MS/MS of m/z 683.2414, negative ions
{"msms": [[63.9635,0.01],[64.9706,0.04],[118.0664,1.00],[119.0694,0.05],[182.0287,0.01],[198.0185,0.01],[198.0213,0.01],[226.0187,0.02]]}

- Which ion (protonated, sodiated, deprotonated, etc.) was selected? [2M-H]-
- Proposed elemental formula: C15H22N2O5S
- RDBE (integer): 6
- Inferred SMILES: COC1CCN(S(=O)(=O)NC(Cc2ccccc2)C(=O)O)CC1
- Instrument: Bruker timsTOF Pro 2
- Which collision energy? 60 eV
- Collision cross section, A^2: 247.0
